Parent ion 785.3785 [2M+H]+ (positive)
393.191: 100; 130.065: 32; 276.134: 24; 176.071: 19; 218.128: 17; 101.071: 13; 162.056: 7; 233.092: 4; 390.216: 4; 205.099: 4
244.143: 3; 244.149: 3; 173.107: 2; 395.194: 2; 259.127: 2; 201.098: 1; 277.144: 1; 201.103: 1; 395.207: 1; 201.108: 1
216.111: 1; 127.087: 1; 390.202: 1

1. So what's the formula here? C22H24N4O3
2. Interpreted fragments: 393.191 C22H25N4O3+, 276.134 C14H18N3O3+, 130.065 C9H8N+
3. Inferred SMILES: CCN(Cc1ccc2[nH]ccc2c1)C(=O)NC(C)c1ccc2c(c1)NC(=O)CO2
4. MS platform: Bruker timsTOF Pro 2
5. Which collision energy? 40 eV
6. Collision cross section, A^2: 258.7
